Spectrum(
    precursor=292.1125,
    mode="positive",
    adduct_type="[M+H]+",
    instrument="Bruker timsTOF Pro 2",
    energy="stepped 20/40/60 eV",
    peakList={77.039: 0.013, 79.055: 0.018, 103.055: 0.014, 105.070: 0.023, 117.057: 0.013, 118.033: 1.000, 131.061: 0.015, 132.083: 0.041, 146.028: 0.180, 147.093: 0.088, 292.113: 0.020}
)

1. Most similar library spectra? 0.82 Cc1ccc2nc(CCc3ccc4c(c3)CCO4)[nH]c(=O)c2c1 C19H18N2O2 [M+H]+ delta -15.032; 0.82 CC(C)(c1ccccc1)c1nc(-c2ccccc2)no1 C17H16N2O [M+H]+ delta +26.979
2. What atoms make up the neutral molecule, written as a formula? C14H17N3O2S
3. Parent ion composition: C14H18N3O2S+
4. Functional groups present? amide; thioether; benzene ring
5. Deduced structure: CCc1ccc(-c2noc(CSCC(=O)NC)n2)cc1
